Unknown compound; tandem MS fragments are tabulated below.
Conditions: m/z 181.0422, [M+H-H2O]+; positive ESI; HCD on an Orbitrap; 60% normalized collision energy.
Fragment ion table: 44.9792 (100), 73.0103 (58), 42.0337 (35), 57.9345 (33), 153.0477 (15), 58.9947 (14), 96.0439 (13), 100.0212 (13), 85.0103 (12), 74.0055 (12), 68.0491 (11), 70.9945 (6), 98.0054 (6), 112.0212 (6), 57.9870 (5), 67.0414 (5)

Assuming [M+H-H2O]+, what neutral mass results? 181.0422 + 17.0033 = 198.0455 Da.
Exam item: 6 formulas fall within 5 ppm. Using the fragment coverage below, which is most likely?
C6H12FO4P -1.2 ppm, 5%
C5H8F2N2O4 +1.4 ppm, 19%
C7H12ClFO3 -2.1 ppm, 5%
C8H10N2O2S -4.1 ppm, 90%
Going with C8H10N2O2S here - most fragments fit it, -4.1 ppm off, RDBE 5.
With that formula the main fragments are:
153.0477 C7H9N2S+, loss of carbon monoxide (CO)
100.0212 C4H6NS+, loss of C4H3NO
98.0054 C4H4NS+, loss of C4H5NO
42.0337 C2H4N+, loss of C6H5NOS
The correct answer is 5-(cyclopropylamino)-3-methyl-1,2-thiazole-4-carboxylic acid, C8H10N2O2S, SMILES Cc1nsc(NC2CC2)c1C(=O)O.
